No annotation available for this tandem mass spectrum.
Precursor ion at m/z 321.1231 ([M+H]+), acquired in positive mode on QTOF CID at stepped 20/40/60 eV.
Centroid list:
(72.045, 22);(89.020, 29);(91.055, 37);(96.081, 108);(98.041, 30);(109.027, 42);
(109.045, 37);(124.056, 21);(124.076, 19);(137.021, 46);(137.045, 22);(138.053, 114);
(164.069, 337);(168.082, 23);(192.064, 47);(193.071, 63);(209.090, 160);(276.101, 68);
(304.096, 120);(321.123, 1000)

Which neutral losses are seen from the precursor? H3N (ammonia) to 304.096, CH3NO (formamide (or NH3 + CO)) to 276.101
Formula: C14H16F4N2O2
Write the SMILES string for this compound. C1(C(F)(F)F)CN(CCOc2ccccc2F)CC1C(N)=O
